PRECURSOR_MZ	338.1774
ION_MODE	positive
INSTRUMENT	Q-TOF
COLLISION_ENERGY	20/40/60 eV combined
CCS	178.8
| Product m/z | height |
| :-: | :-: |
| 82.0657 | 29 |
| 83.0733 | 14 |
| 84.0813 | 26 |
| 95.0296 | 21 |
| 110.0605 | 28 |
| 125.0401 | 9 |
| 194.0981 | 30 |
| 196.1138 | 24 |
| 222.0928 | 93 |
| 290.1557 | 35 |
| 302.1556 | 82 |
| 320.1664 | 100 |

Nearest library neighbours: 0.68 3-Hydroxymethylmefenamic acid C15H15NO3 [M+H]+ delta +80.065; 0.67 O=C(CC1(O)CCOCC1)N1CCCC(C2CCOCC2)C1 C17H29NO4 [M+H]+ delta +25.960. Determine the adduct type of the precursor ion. [M+H]+. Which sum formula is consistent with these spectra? C18H24FNO4. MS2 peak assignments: 320.1664 C18H23FNO3+; 302.1556 C18H21FNO2+; 222.0928 C12H13FNO2+. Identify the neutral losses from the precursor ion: H2O (water) to 320.1664; H4O2 (two waters) to 302.1556. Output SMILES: C1CC(COc2ccc(F)cc2)N(C(=O)CC2(O)CCOCC2)C1.
